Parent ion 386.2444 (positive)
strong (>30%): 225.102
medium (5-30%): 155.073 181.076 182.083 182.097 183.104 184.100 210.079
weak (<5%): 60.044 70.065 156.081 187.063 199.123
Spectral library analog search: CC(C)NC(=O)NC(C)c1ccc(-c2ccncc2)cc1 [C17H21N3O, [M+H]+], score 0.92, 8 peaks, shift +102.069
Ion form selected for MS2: [M+H]+
Formulas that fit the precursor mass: C17H34F3N3OS (-0.9 ppm), C19H32FN3O4 (-1.5 ppm), C22H31N3O3 (+1.5 ppm); 23 CHNOPSFCl formulas within 5 ppm
Molecular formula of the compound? C22H31N3O3
Any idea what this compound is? 3-(1,4-dihydroxy-5,5-dimethylhexan-2-yl)-1-{1-[4-(pyridin-4-yl)phenyl]ethyl}urea
What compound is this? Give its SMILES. CC(NC(=O)NC(CO)CC(O)C(C)(C)C)c1ccc(-c2ccncc2)cc1
MS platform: Orbitrap ID-X
CE: NCE 60
